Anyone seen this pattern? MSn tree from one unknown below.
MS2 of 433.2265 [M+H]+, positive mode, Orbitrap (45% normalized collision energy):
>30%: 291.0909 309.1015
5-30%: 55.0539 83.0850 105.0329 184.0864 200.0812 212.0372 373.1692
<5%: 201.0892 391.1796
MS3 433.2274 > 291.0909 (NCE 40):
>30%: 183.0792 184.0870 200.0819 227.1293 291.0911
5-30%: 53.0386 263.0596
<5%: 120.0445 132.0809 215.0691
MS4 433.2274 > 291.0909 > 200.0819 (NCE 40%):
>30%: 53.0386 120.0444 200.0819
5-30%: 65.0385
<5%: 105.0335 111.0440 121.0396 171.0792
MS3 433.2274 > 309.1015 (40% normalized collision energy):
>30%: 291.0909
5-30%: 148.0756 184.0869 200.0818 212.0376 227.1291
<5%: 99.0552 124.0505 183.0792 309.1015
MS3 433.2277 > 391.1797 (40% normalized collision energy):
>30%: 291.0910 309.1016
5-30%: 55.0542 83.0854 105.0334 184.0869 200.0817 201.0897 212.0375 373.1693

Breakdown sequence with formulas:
C22H33N4O3S+ -(C9H18O)-> C13H15N4O2S+ -(C2H5NOS)-> C11H10N3O+
C22H33N4O3S+ -(C9H16)-> C13H17N4O3S+
C22H33N4O3S+ -(C3H6)-> C19H27N4O3S+
1. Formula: C22H32N4O3S
2. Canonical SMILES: CCN(C1CCCCC1)S(=O)(=O)c1ccc(C(=O)Nc2cc(C)nn2C(C)C)cc1
